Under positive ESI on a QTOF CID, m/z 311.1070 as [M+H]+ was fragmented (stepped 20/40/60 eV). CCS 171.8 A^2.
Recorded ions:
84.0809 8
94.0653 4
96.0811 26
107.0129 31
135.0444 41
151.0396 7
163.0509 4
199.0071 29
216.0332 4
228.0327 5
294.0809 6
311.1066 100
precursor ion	C14H19N2O4S+
fragments	199.0071 C8H7O4S+, 135.0444 C8H7O2+, 107.0129 C6H3O2+, 96.0811 C6H10N+, 84.0809 C5H10N+
formula	C14H18N2O4S
groups	secondary amine; sulfonamide; benzene ring; piperidine
smiles	O=S(=O)(c1ccc2c(c1)OCCO2)N1CC2CNCCC21
name	rac-(1R,6R)-7-(2,3-dihydro-1,4-benzodioxine-6-sulfonyl)-3,7-diazabicyclo[4.2.0]octane
